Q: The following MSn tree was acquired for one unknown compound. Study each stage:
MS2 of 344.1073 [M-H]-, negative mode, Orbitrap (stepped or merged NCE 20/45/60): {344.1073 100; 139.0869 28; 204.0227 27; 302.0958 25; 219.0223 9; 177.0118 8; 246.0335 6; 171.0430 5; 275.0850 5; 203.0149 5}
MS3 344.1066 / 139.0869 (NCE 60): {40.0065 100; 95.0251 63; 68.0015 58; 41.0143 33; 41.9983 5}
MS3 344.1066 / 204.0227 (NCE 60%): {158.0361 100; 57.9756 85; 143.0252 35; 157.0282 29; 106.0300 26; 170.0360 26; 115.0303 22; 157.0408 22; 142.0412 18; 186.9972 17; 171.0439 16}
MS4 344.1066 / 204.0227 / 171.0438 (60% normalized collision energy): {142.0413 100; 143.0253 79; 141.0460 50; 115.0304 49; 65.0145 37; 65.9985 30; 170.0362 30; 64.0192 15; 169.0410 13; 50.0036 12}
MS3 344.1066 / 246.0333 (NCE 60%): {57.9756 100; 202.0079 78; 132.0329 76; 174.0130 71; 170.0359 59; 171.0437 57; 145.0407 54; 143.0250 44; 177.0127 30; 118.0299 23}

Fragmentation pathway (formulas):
C17H18N3O3S-, minus C8H12O2 gives C9H6N3OS-, minus HS gives C9H5N3O-
C17H18N3O3S-, minus C6H10O gives C11H8N3O2S-
1. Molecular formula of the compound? C17H19N3O3S
2. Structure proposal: CCC(CC)C(=O)Nc1nc(-c2ccc3c(c2)NC(=O)CO3)cs1
